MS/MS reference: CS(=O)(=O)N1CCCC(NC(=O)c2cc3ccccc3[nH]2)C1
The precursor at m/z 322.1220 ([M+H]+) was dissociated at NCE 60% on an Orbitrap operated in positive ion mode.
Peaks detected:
65.0383:3[C5H5+] 84.0805:15[C5H10N+] 89.0383:20 91.0539:2 92.0492:2[C6H6N+] 116.0491:27[C8H6N+] 118.0648:19[C8H8N+] 134.0598:5 144.0441:100[C9H6NO+] 162.0581:4[C6H12NO2S+]
